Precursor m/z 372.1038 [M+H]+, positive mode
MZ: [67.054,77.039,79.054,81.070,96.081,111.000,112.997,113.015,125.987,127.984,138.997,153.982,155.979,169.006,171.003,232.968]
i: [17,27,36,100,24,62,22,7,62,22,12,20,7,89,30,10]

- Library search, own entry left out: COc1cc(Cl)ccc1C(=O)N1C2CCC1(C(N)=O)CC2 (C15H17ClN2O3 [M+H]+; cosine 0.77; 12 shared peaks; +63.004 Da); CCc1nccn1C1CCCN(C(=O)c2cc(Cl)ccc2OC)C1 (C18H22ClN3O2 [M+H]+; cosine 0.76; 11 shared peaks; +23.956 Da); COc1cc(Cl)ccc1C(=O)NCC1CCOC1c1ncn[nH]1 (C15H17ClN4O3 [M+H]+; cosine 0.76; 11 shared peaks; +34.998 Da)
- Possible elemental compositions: C17H22ClNO4S (+1.9 ppm), C15H18F5NO2S (-3.5 ppm), C16H17N7S2 (-5.8 ppm); 120 CHNOPSFCl formulas within 10 ppm
- Provide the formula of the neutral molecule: C17H22ClNO4S
- Chemical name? methyl 4-chloro-2-[(2-methyl-octahydro-1H-indol-1-yl)sulfonyl]benzoate
- Any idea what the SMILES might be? C1C2CCCCC2N(S(=O)(=O)c2cc(Cl)ccc2C(=O)OC)C1C
- Which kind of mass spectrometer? Bruker timsTOF Pro 2
- Which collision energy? 60 eV
- Collision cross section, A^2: 176.3
